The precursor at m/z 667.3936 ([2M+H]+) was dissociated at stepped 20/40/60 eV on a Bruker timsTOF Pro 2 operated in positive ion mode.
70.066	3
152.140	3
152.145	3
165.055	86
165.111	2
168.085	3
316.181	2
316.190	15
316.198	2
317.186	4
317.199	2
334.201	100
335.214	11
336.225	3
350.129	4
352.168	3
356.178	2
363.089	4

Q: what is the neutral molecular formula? C19H27NO4. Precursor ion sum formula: C38H55N2O8+. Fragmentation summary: 334.201 C19H28NO4+; 316.190 C19H26NO3+; 165.055 C9H9O3+. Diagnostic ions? 70.066 = pyrrolinium (proline/pyrrolidine immonium). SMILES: COc1cccc(OC)c1C(=O)N1CCCC1C1CCCCC1O. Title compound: 2-[1-(2,6-dimethoxybenzoyl)pyrrolidin-2-yl]cyclohexan-1-ol.
